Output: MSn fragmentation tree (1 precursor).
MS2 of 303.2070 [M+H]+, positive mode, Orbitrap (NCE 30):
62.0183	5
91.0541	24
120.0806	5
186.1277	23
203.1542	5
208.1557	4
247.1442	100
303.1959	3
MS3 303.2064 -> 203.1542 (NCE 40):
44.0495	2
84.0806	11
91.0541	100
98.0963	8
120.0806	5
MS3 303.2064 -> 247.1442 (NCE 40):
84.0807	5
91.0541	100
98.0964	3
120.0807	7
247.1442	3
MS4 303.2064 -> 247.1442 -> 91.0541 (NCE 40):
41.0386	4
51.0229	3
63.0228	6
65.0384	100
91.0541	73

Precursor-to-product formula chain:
C18H27N2O2+ -(C5H8O2)-> C13H19N2+
C18H27N2O2+ -(C4H8)-> C14H19N2O2+ -(C7H12N2O2)-> C7H7+
FORMULA: C18H26N2O2
SMILES: CC(C)(C)OC(=O)N1CCCC12CN(Cc1ccccc1)C2
